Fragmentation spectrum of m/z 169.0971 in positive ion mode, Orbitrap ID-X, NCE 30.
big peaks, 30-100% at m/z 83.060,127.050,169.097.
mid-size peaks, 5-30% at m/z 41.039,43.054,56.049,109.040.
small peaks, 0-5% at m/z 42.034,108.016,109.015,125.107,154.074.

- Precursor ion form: [M+H]+
- Neutral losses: C3H6 (propene) to 127.050
- What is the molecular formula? C8H12N2O2
- Candidate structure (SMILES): CC(C)c1cc(C(=O)O)n(C)n1
